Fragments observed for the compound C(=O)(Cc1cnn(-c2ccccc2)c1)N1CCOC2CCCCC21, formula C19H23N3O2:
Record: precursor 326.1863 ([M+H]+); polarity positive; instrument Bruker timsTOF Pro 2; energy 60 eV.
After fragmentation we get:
mz,intensity
77.039,36
81.070,15
103.055,21
104.050,18
117.058,25
128.050,60
130.066,92
140.050,17
142.054,18
156.068,16
157.077,100
Ion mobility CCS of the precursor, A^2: 187.7
